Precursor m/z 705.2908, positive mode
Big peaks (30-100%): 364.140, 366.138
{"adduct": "[2M+Na]+", "neutral_mass": "341.1506", "formula": "C16H24ClN3O3", "instrument": "Bruker timsTOF Pro 2", "collision_energy": "20 eV", "ccs": "262.3"}
